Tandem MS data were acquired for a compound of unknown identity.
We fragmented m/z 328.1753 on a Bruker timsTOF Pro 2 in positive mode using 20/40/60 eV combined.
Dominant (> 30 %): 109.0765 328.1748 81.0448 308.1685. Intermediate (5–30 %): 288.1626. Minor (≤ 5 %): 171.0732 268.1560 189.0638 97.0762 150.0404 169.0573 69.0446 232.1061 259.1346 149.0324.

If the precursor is [M+H]+, then M = 328.1753 - 1.0073 = 327.1680 Da.
Mass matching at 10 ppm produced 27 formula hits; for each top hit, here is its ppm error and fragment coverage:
C12H21F4N5O -0.6 ppm, 70%
C15H20F3N5 +2.9 ppm, 88%
C17H21N5O2 -4.6 ppm, 69%
Top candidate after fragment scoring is C15H20F3N5 at +2.9 ppm with RDBE 7.
Subformula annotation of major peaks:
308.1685 C15H20F2N5+, loss of hydrogen fluoride (FH)
288.1626 C15H19FN5+, loss of F2H2
109.0765 C6H9N2+, loss of C9H12F3N3
81.0448 C4H5N2+, loss of C11H16F3N3
Annotation: CCn1nccc1CNCC1CCc2nc(C(F)(F)F)cn2C1, C15H20F3N5
Stereochemistry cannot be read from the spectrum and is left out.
